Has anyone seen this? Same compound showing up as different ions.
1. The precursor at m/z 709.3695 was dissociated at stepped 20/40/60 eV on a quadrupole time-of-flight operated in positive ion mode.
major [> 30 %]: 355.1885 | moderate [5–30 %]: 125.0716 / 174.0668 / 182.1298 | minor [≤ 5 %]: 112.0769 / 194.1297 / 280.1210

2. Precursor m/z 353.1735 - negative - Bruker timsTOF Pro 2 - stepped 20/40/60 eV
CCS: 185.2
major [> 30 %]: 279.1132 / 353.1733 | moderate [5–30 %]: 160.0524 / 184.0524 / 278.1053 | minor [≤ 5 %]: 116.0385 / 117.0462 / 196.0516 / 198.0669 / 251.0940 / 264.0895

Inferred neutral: 354.1811 from 709.3695 as [2M+H]+; 354.1808 from 353.1735 as [M-H]-
formula: C18H22N6O2
fragments: from the [M-H]- precursor, 278.1053 C15H12N5O-, 264.0895 C14H10N5O-, 184.0524 C10H6N3O-, 160.0524 C8H6N3O-
smiles: CN1CCOC(CNc2nc3ccccc3c(=O)[nH]2)C1c1ccnn1C
name: 2-({[(2S,3S)-4-methyl-3-(1-methyl-1H-pyrazol-5-yl)morpholin-2-yl]methyl}amino)-3,4-dihydroquinazolin-4-one
